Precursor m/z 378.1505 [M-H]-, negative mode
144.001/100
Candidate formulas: C11H22F5N7S (+0.1 ppm), C18H23ClFN5O (+0.7 ppm), C11H25F3N5O4P (-4.9 ppm); 42 CHNOPSFCl formulas within 5 ppm. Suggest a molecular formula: C18H23ClFN5O. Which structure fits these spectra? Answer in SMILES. CC(C)Cn1cc(NC(=O)N2CCN(c3ccc(F)cc3Cl)CC2)cn1. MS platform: Orbitrap ID-X. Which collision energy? 60% (normalized).
